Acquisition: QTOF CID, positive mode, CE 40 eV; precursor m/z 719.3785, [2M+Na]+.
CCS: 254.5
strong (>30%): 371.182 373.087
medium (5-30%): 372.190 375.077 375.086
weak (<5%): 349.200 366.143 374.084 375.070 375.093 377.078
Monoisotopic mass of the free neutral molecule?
348.1950
Empirical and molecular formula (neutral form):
C21H24N4O
